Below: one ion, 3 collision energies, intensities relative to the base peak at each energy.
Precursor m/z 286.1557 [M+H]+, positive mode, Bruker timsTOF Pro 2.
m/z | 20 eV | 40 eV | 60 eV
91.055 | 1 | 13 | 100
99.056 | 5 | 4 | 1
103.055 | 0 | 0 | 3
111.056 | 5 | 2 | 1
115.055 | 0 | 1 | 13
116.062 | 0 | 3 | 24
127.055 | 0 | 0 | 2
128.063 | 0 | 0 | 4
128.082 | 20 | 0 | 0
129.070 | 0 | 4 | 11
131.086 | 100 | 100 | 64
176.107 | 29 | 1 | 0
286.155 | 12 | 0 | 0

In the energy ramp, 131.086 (C10H11+) starts as the base peak and 91.055 (C7H7+) ends as it.
Q: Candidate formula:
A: C16H19N3O2
Q: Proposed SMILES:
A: Cc1noc(CCNC(=O)C2CCCc3ccccc32)n1
